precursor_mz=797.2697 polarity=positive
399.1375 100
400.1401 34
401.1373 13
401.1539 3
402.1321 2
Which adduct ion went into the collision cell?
[2M+H]+
What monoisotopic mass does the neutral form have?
398.1300
Provide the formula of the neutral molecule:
C21H22N2O4S
Elemental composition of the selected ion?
C42H45N4O8S2+
Double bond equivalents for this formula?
12
Which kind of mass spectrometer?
Bruker timsTOF Pro 2
Which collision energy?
20 eV
